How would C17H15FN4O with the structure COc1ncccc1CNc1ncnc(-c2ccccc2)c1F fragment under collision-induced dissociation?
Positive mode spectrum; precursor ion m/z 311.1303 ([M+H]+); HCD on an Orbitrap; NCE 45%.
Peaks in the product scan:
92.049 (72) 94.065 (229) 110.060 (999) 122.060 (940) 311.130 (45)
